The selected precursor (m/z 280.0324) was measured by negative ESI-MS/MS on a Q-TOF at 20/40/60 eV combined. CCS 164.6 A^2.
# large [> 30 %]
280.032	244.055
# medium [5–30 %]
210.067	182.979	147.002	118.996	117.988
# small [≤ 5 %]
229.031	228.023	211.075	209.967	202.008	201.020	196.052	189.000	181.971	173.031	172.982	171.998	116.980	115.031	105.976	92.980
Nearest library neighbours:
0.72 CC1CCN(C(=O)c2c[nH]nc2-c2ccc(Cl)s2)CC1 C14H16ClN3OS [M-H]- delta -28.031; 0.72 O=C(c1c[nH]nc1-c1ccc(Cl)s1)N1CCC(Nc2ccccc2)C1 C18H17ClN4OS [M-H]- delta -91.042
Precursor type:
[M-H]-
Formula:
C12H12ClN3OS
Main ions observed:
244.055 C12H10N3OS-; 182.979 C7H4ClN2S-; 147.002 C7H3N2S-
Substructure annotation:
amide; thiophene; pyrazole; aryl chloride
Compound:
3-(5-chlorothiophen-2-yl)-N-(2-methylcyclopropyl)-1H-pyrazole-4-carboxamide
SMILES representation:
CC1CC1NC(=O)c1c[nH]nc1-c1ccc(Cl)s1
